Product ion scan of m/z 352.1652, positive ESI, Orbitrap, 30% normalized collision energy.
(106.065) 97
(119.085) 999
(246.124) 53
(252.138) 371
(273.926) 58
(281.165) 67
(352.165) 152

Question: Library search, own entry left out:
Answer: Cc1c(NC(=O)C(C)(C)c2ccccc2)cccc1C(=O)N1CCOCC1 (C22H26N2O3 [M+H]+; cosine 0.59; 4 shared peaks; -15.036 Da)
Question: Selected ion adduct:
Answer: [M+H]+
Question: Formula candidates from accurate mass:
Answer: C10H19F2N9O3 (+0.1 ppm), C20H21N3O3 (-1.0 ppm), C14H27Cl2N5O (-3.8 ppm); 25 CHNOPSFCl formulas within 5 ppm
Question: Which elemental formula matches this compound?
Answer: C20H21N3O3
Question: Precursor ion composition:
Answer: C20H22N3O3+
Question: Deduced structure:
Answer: CC(C)(C(=O)Nc1ccc(CC2NC(=O)NC2=O)cc1)c1ccccc1
